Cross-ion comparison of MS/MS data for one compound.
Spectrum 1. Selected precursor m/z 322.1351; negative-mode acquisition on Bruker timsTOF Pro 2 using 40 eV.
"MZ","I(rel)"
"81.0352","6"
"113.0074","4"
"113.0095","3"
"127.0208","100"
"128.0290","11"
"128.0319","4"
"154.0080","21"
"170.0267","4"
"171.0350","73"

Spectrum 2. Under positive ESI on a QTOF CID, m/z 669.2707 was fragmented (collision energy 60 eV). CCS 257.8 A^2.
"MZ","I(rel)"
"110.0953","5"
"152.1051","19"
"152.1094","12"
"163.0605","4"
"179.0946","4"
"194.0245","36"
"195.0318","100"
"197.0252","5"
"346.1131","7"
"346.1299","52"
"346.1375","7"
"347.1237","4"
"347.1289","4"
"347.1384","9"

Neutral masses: 323.1424 from 322.1351 as [M-H]-; 323.1407 from 669.2707 as [2M+Na]+.
formula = C14H21N5O2S
fragments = from the [M-H]- precursor, 171.0350 C5H7N4OS-, 154.0080 C5H4N3OS-, 128.0290 C4H6N3S-, 113.0074 C5H5OS-, 81.0352 C5H5O-
smiles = Cc1nnc(SC(C)c2ncc(C(C)(C)C)o2)n1CC(N)=O
